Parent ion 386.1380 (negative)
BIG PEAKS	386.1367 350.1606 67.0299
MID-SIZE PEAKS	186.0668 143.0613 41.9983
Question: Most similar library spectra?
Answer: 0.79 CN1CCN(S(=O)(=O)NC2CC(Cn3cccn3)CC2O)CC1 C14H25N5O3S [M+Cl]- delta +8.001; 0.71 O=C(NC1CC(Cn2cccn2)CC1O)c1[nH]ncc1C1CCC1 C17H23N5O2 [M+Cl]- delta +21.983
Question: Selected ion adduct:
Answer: [M+Cl]-
Question: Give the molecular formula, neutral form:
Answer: C19H21N5O2
Question: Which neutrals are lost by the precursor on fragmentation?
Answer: ClH (hydrogen chloride) to 350.1606
Question: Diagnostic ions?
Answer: 41.9983 = cyanate
Question: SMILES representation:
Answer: O=C(NC1CC(Cn2cccn2)CC1O)c1cccc(-c2ccn[nH]2)c1
Question: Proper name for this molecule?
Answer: rac-N-[(1R,2R)-2-hydroxy-4-[(1H-pyrazol-1-yl)methyl]cyclopentyl]-3-(1H-pyrazol-3-yl)benzamide
Question: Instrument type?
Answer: Orbitrap ID-X, MSn scans merged into one pseudo-MS2
Question: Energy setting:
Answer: merged NCE 20/30/40/60
